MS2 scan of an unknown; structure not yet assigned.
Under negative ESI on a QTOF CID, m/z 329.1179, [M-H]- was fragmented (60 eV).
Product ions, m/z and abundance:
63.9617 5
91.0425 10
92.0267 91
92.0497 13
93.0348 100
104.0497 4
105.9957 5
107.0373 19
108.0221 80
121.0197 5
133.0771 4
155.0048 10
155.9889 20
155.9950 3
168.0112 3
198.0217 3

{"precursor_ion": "C14H21N2O5S-", "formula": "C14H22N2O5S", "smiles": "CC(C)NS(=O)(=O)c1ccc(OCC(=O)NCCCO)cc1"}
